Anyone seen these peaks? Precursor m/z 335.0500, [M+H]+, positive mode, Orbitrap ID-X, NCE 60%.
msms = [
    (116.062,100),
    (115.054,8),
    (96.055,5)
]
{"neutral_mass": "334.0429", "formula": "C14H15BrN4O", "groups": "amide, benzene ring, aryl bromide", "smiles": "C1CC1(C(=O)NC(C)c1ncn[nH]1)c1cccc(Br)c1"}
